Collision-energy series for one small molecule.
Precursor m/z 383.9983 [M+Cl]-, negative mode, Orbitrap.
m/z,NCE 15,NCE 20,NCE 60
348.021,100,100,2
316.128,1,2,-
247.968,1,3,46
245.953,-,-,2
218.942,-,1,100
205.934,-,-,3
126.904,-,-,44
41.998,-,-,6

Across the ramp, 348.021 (C11H15IN3O2-) is the base peak at the low end and 218.942 (C5H4IN2-) at the high end.
Annotate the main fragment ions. 348.021 C11H15IN3O2-, 247.968 C6H7IN3-, 218.942 C5H4IN2-, 126.904 I-
Molecular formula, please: C11H16IN3O2
SMILES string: CC(C)(C)OC(=O)N1CCc2nc(I)[nH]c2C1
